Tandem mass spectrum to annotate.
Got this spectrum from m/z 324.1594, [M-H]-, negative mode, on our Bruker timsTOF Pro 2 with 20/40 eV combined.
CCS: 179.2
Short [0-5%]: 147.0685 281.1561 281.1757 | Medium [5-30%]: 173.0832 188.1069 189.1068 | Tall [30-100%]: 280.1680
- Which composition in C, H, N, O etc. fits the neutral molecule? C20H23NO3
- SMILES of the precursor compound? CC(C)C(c1ccccc1)N(C)C(=O)c1cccc(CC(=O)O)c1
